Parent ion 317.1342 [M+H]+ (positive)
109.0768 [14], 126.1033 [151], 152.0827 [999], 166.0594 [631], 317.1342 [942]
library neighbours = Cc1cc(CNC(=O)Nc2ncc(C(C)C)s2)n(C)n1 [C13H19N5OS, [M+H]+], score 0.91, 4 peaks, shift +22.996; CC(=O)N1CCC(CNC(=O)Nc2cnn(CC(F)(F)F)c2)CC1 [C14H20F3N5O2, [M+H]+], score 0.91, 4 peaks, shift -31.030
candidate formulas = C11H22F2N2O4S (+0.3 ppm), C12H15F3N6O (+3.1 ppm), C14H21F5S (-4.7 ppm); 52 CHNOPSFCl formulas within 10 ppm
formula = C12H15F3N6O
fragments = 166.0594 C5H7F3N3+, 152.0827 C7H10N3O+, 126.1033 C6H12N3+
smiles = Cc1nn(C)c(C)c1NC(=O)Nc1ccn(CC(F)(F)F)n1
instrument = Bruker timsTOF Pro 2
collision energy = 20 eV
